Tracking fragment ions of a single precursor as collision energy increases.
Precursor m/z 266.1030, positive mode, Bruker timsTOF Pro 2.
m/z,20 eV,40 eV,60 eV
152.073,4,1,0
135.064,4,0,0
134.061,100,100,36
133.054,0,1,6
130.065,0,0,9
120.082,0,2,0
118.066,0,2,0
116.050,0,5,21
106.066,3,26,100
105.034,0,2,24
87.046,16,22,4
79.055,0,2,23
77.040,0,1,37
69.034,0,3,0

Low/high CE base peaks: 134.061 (C8H8NO+) / 106.066 (C7H8N+).
Which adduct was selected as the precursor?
[M+H]+
For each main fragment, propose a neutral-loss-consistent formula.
134.061 C8H8NO+, 116.050 C8H6N+, 106.066 C7H8N+, 105.034 C7H5O+, 87.046 C4H7O2+, 79.055 C6H7+, 77.040 C6H5+
Top-ranked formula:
C13H15NO5
Structure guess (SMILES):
O=C(O)Cc1ccccc1NC(=O)C1COCCO1
Compound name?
2-[2-(1,4-dioxane-2-amido)phenyl]acetic acid
